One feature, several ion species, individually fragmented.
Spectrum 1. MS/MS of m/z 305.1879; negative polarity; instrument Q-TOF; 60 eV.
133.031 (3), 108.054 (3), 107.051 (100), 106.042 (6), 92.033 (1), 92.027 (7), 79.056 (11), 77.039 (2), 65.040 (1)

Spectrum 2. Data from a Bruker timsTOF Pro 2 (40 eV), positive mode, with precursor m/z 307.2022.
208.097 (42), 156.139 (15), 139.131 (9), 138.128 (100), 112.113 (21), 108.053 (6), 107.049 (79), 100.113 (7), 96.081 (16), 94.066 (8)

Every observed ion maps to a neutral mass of 306.1952 from 305.1879 as [M-H]-, 306.1949 from 307.2022 as [M+H]+.
{"formula": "C17H26N2O3", "fragments": "from the [M-H]- precursor, 107.051 C7H7O-, 106.042 C7H6O-, 92.027 C6H4O-, 79.056 C6H7-", "smiles": "CC1CCN(CC(O)CNC(=O)Cc2cccc(O)c2)CC1", "name": "N-[2-hydroxy-3-(4-methylpiperidin-1-yl)propyl]-2-(3-hydroxyphenyl)acetamide"}
